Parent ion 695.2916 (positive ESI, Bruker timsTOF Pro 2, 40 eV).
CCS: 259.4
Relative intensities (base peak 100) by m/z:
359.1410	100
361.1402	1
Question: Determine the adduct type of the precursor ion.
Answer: [2M+Na]+
Question: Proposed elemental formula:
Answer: C17H24N2O3S
Question: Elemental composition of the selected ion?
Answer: C34H48N4NaO6S2+
